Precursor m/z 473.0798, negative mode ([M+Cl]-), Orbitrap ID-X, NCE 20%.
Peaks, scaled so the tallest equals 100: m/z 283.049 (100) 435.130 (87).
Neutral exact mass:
438.1095
Elemental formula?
C22H19ClN4O4
What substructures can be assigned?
amide; methoxy; aniline nitrogen; benzene ring; pyridine; aryl chloride
Proposed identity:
2-{2-chloro-6-methoxy-4-[(3-[1,3]oxazolo[4,5-b]pyridin-2-ylanilino)methyl]phenoxy}acetamide
Structure, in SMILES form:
COc1cc(CNc2cccc(-c3nc4ncccc4o3)c2)cc(Cl)c1OCC(N)=O
